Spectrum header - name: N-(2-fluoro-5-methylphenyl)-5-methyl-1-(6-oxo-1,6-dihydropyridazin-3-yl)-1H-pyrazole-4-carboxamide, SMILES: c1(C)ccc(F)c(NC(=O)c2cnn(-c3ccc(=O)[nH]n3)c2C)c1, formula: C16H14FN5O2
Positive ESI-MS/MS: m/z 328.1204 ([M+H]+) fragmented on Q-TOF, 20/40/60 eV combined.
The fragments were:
strong (>30%): 203.0570 328.1208
medium (5-30%): 146.0478 148.0512
weak (<5%): 108.0563 120.0571 122.0355 136.0508 175.0621 177.0778
Ion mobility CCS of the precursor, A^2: 180.2
